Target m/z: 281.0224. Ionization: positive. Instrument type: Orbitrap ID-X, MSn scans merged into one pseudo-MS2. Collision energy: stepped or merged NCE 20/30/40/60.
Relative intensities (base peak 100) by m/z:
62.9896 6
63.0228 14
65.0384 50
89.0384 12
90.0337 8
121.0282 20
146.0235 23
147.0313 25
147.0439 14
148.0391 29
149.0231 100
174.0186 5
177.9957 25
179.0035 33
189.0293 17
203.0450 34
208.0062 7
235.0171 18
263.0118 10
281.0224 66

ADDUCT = [M+H]+
FORMULA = C11H8N2O5S
SMILES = O=C(O)CSc1nnc(-c2ccc3c(c2)OCO3)o1
